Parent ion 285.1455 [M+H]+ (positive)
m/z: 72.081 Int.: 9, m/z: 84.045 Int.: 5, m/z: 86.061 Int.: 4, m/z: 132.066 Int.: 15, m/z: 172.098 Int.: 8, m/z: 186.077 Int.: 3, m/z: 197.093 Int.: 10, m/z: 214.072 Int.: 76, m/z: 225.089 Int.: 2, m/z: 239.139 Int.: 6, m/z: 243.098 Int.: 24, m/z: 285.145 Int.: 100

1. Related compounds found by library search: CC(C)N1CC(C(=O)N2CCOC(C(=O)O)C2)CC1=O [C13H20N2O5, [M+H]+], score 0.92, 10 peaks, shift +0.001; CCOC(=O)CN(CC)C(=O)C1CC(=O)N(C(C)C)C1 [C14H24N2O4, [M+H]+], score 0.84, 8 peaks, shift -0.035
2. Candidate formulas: C14H24N2S2 (+0.5 ppm), C13H20N2O5 (+3.5 ppm), C8H18F2N6O3 (-9.2 ppm), C13H23ClF2O2 (+9.7 ppm); 24 CHNOPSFCl formulas within 10 ppm
3. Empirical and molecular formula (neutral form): C13H20N2O5
4. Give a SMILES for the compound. C(=O)(O)C1COCCN1C(=O)C1CC(=O)N(C(C)C)C1
5. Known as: 4-[5-oxo-1-(propan-2-yl)pyrrolidine-3-carbonyl]morpholine-3-carboxylic acid
6. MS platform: Bruker timsTOF Pro 2
7. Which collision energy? 20 eV
8. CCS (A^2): 163.0
